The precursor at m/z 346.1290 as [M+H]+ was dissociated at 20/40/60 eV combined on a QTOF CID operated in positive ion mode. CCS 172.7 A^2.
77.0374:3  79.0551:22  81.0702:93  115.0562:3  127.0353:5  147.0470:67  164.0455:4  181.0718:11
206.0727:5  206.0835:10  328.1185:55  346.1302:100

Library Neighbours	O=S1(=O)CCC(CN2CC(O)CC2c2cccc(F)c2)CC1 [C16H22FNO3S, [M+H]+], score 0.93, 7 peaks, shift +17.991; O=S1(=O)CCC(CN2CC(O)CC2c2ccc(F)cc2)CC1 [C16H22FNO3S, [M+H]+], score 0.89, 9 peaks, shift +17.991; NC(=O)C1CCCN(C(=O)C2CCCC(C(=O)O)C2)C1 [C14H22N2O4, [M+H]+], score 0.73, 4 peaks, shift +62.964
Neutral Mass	345.1210
Candidate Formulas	C13H22F3NO4S (-1.3 ppm), C16H21F2NO3S (+2.0 ppm), C10H17FN9O2P (-2.8 ppm), C14H18F3N5S (-5.2 ppm), C11H24FN3O4S2 (+7.2 ppm); 67 CHNOPSFCl formulas within 10 ppm
Formula	C16H21F2NO3S
Diagnostic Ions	77.0374 = phenyl
Groups	sulfone, alcohol, tertiary amine, benzene ring, pyrrolidine, aryl fluoride
Smiles	Fc1ccc(C2CC(O)CN2CC2CCS(=O)(=O)CC2)cc1F
Name	4-{[2-(3,4-difluorophenyl)-4-hydroxypyrrolidin-1-yl]methyl}-1lambda6-thiane-1,1-dione
